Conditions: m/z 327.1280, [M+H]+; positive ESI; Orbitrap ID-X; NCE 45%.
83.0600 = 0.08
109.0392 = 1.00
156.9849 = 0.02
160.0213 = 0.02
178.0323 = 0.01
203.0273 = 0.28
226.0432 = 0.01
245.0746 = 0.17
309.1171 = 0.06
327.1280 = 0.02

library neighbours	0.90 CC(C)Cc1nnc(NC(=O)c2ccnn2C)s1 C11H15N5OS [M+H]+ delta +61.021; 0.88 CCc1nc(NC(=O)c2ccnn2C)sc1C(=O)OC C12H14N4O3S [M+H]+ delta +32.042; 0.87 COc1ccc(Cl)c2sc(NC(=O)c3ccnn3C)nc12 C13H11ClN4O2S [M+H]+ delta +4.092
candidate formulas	C17H18N4OS (+1.8 ppm), C14H25ClFO3P (-2.0 ppm), C15H25Cl2FO2 (-2.6 ppm); 23 CHNOPSFCl formulas within 5 ppm
formula	C17H18N4OS
fragments	245.0746 C13H13N2OS+, 203.0273 C10H7N2OS+, 109.0392 C5H5N2O+
smiles	CC(C)c1ccc(-c2csc(NC(=O)c3ccnn3C)n2)cc1
